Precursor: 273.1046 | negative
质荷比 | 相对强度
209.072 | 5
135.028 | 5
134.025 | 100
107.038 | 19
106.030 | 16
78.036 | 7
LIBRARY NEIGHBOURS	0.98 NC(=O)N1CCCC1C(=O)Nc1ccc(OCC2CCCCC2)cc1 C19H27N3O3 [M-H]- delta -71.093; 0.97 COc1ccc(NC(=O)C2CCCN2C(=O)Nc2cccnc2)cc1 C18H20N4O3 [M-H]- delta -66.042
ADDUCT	[M-H]-
FORMULA	C15H15FN2O2
PRECURSOR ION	C15H14FN2O2-
RDBE	9
GROUPS	amide; methoxy; aniline nitrogen; benzene ring; aryl fluoride
SMILES	c1cc(OC)ccc1NC(=O)CNc1ccccc1F
INSTRUMENT	Bruker timsTOF Pro 2
COLLISION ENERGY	40 eV
CCS	167.2
